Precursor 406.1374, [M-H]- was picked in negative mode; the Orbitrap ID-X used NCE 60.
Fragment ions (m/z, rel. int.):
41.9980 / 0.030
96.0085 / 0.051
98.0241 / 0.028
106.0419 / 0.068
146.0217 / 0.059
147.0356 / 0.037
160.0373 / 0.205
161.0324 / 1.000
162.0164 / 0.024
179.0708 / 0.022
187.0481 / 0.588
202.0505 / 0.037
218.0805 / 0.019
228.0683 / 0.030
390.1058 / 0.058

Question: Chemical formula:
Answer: C20H20F3N3O3
Question: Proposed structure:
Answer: COc1ccc(CCC(=O)N2CCN(c3ccnc(C(F)(F)F)c3)C(=O)C2)cc1
Question: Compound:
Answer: 4-[3-(4-Methoxyphenyl)propanoyl]-1-[2-(trifluoromethyl)pyridin-4-yl]piperazin-2-one
